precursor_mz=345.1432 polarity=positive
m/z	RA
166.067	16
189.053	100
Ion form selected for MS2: [M+H]+
Elemental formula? C16H19F3N2O3
Which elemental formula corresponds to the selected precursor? C16H20F3N2O3+
Functional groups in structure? methoxy; urea; benzene ring; trifluoromethyl
What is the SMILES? COc1ccc(CNC(=O)NC2CC3CCC2O3)c(C(F)(F)F)c1
Instrument: Bruker timsTOF Pro 2
Which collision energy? 40 eV
Collision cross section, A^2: 175.3
